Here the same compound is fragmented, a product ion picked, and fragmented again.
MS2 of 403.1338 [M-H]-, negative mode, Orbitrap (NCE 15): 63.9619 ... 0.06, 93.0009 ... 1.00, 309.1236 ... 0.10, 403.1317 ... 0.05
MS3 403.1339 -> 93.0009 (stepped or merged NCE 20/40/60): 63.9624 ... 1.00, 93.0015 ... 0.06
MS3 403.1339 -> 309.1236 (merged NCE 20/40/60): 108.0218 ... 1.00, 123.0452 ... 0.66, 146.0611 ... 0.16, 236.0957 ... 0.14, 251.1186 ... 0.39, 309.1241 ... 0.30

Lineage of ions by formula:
C20H23N2O5S- -(C18H18N2O3)-> C2H5O2S-
C20H23N2O5S- -(C2H6O2S)-> C18H17N2O3-
{"formula": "C20H24N2O5S", "smiles": "CCS(=O)(=O)N1CCCc2cc(NC(=O)COc3ccccc3OC)ccc21"}
